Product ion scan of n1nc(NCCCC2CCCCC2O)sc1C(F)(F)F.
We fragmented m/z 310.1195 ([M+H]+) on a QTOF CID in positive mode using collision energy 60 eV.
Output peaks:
pic 182.0004 intensité 18 C4H3F3N3S+ | pic 169.9998 intensité 8 C3H3F3N3S+ | pic 152.9736 intensité 16 C3F3N2S+ | pic 111.0166 intensité 5 | pic 96.0058 intensité 4 | pic 95.0858 intensité 10 C7H11+ | pic 91.0106 intensité 5 | pic 81.0701 intensité 100 C6H9+ |
pic 79.0543 intensité 59 C6H7+ | pic 77.0387 intensité 16 | pic 67.0545 intensité 17 C5H7+ | pic 65.0389 intensité 5 C5H5+
CCS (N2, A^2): 166.4
